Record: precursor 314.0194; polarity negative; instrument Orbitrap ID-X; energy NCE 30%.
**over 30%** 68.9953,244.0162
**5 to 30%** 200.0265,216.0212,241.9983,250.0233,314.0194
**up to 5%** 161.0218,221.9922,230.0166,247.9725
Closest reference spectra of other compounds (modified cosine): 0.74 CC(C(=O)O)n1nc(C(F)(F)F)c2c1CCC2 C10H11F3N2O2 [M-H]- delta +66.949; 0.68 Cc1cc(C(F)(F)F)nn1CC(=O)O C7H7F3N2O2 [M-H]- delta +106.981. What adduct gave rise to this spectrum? [M-H]-. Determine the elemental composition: C14H9ClF3NO2. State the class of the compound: Organoheterocyclic compounds > Benzoxazines. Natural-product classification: Alkaloids > Tryptophan alkaloids. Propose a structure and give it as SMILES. c12ccc(Cl)cc1C(C#CC1CC1)(C(F)(F)F)OC(=O)N2. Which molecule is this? efavirenz. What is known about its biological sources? Stachybotrys chartarum.
